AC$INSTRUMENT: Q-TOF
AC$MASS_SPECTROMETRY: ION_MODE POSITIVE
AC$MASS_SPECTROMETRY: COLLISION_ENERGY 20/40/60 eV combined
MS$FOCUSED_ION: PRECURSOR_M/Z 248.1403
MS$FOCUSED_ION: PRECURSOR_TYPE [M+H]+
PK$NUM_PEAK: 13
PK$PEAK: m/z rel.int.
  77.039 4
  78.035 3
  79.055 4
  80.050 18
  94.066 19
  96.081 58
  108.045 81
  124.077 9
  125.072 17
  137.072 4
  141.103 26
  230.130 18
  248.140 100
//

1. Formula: C13H17N3O2
2. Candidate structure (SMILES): O=C(NCc1ccc[nH]c1=O)C12CCC1CNC2
3. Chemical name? rac-(1R,5R)-N-[(2-oxo-1,2-dihydropyridin-3-yl)methyl]-3-azabicyclo[3.2.0]heptane-1-carboxamide
